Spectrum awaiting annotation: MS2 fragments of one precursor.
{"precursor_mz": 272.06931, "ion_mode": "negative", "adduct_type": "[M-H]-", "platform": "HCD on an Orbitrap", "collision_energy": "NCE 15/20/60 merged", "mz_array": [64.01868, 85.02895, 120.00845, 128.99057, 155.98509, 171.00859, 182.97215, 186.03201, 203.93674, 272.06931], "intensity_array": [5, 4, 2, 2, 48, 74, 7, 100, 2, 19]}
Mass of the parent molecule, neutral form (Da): 273.0768. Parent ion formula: C12H15ClNO4-. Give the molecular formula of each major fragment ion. 186.03201 C8H9ClNO2-, 85.02895 C4H5O2-, 64.01868 C4H2N-. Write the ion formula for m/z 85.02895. C4H5O2-. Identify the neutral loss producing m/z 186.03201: C4H6O2. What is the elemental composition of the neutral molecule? C12H16ClNO4. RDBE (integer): 5. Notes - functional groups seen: amide, alcohol, methoxy, benzene ring, aryl chloride. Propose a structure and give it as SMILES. COc1cc(NC(=O)CCCO)c(OC)cc1Cl.
